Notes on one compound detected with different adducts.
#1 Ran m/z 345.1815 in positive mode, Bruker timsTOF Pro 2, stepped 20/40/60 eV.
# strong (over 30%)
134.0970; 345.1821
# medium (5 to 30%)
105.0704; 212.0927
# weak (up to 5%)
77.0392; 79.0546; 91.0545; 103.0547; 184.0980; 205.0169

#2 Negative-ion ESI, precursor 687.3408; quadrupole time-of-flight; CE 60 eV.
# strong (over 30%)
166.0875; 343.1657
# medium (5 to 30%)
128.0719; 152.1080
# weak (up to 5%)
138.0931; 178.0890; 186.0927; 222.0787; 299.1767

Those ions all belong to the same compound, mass 344.1742 from 345.1815 as [M+H]+; 344.1740 from 687.3408 as [2M-H]-.
FORMULA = C19H24N2O4
FRAGMENTS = from the [M+H]+ precursor, 212.0927 C10H14NO4+, 184.0980 C9H14NO3+, 134.0970 C9H12N+, 105.0704 C8H9+
SMILES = Cc1cccc(N2CC(C(=O)N3CCC(C(=O)O)CC3)CC2=O)c1C
